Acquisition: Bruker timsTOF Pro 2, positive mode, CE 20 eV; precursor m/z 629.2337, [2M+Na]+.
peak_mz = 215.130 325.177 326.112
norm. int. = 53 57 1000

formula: C15H17N3O4
